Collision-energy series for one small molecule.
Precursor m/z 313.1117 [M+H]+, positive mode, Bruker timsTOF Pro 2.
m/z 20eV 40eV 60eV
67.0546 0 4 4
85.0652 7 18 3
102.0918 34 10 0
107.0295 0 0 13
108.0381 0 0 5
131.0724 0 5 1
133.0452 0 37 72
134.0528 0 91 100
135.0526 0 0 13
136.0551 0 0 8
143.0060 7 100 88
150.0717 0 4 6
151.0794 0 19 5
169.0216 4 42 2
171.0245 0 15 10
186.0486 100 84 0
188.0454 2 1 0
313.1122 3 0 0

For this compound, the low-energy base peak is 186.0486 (C9H10ClFN+) and the high-energy base peak is 134.0528 (C9H7F+).
1. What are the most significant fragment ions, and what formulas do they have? 186.0486 C9H10ClFN+, 169.0216 C9H7ClF+, 151.0794 C9H10FN+, 143.0060 C7H5ClF+, 134.0528 C9H7F+, 133.0452 C9H6F+, 107.0295 C7H4F+, 102.0918 C5H12NO+
2. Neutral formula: C15H18ClFN2O2
3. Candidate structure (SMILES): O=C(NC1CCOCC1)NC1CC1c1ccc(Cl)c(F)c1
4. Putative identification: 3-[(1R,2S)-2-(4-chloro-3-fluorophenyl)cyclopropyl]-1-(oxan-4-yl)urea
